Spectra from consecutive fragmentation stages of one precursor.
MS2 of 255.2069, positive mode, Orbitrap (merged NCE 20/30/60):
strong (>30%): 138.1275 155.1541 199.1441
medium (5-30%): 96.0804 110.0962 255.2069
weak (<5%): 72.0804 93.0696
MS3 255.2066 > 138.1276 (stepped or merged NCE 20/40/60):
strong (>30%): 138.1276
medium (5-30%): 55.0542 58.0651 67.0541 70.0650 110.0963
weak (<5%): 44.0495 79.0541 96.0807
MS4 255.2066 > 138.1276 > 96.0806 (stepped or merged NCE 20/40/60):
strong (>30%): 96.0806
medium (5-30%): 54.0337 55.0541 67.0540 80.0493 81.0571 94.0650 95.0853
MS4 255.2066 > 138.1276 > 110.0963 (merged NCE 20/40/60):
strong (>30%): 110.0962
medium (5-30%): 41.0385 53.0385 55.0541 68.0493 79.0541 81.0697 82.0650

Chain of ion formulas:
C14H27N2O2+ -(C5H11NO2)-> C9H16N+ -(C3H6)-> C6H10N+
C14H27N2O2+ -(C5H11NO2)-> C9H16N+ -(C2H4)-> C7H12N+
1. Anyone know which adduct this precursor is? [M+H]+
2. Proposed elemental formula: C14H26N2O2
3. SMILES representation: CC(C)(C)OC(=O)N1CCCCC12CCCNC2
